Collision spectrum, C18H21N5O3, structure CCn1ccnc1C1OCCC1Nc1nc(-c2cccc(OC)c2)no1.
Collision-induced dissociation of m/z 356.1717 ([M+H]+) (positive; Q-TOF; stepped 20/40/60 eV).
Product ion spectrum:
**m 5 to 30%** 190.098 [C10H12N3O+]	178.098 [C9H12N3O+]	175.051 [C9H7N2O2+]	165.104 [C9H13N2O+]	162.067 [C8H8N3O+]	107.054
**s over 30%** 356.172 [C18H22N5O3+]	208.109
CCS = 185.1
